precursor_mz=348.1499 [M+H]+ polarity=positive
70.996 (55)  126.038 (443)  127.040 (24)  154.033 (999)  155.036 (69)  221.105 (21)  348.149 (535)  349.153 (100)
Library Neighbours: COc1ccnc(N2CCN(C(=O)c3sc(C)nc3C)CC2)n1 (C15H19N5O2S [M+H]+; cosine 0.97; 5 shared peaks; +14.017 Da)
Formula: C16H21N5O2S
Smiles: CCc1nc(C)c(C(=O)N2CCN(c3nccc(OC)n3)CC2)s1
Instrument: Bruker timsTOF Pro 2
Collision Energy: 20/40/60 eV combined
Ccs: 178.7
